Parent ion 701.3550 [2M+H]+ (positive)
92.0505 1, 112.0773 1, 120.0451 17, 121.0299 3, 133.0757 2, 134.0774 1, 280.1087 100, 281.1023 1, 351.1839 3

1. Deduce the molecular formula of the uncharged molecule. C20H22N4O2
2. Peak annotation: 280.1087 C16H14N3O2+, 120.0451 C7H6NO+
3. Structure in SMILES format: c1cc(NC(=O)C2CCc3ncncc3C2)ccc1C(=O)N1CCCC1
4. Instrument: Bruker timsTOF Pro 2
5. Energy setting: 60 eV
6. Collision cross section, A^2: 259.7
